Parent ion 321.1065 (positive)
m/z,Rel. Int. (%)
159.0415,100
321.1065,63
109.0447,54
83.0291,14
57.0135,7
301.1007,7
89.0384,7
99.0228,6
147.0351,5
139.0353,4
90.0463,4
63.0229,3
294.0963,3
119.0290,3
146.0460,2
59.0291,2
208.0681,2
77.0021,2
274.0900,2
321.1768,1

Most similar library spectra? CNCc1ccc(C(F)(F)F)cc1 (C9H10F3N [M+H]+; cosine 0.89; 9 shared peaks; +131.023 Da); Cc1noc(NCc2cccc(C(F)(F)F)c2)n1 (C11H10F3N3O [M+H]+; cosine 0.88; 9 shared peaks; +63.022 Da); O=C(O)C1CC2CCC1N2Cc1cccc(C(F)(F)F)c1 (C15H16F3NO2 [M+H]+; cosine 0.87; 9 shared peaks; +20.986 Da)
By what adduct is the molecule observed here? [M+H]+
Neutral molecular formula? C14H11F3N6
Which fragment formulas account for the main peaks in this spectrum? 301.1007 C14H11F2N6+, 159.0415 C6H3N6+, 109.0447 C7H6F+
Structure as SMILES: FC(F)(F)c1cccc(CNc2cc(-n3cncn3)ncn2)c1
Any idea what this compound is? 6-(1H-1,2,4-triazol-1-yl)-N-{[3-(trifluoromethyl)phenyl]methyl}pyrimidin-4-amine
Instrument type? Orbitrap ID-X, MSn scans merged into one pseudo-MS2
Collision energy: merged NCE 20/30/40/45/60
